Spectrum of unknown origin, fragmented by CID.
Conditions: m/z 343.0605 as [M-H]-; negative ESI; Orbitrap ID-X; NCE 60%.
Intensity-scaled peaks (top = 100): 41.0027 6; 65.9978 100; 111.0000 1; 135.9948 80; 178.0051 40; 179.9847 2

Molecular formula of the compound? C16H13ClN4O3
Enter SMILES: Cn1nc(C(=O)NCc2cc(-c3ccc(Cl)cc3)on2)ccc1=O
